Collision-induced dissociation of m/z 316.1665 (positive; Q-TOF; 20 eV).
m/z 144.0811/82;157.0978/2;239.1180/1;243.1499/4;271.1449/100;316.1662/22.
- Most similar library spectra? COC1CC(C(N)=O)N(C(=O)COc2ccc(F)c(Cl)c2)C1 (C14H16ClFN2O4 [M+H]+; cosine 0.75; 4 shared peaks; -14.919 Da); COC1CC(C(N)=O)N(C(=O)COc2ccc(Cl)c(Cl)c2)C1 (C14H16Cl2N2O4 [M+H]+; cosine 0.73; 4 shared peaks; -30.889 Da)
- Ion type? [M+H]+
- Monoisotopic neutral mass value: 315.1583
- Determine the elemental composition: C17H21N3O3
- What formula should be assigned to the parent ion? C17H22N3O3+
- Which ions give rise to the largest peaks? 271.1449 C16H19N2O2+, 243.1499 C15H19N2O+, 144.0811 C10H10N+
- What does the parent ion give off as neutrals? CH3NO (formamide (or NH3 + CO)) to 271.1449
- Translate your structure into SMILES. COC1CC(C(N)=O)N(C(=O)Cn2c(C)cc3ccccc32)C1
